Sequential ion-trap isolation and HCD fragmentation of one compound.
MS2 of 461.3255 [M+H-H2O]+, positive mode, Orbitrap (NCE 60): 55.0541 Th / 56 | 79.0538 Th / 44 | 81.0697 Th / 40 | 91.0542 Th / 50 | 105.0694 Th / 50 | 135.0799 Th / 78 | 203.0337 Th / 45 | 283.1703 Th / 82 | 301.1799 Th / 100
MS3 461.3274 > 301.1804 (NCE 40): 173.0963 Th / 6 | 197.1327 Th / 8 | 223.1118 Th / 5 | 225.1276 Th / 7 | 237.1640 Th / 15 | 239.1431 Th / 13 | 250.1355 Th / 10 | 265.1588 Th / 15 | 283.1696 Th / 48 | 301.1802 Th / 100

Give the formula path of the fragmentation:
C28H45O5+ -(C9H20O2)-> C19H25O3+
{"formula": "C28H46O6", "smiles": "CC(C)C(C)CC(O)C(C)(O)C1CCC2(O)C3=CC(=O)C4CC(O)C(O)CC4(C)C3CCC12C", "main_genus": "Polyporus"}
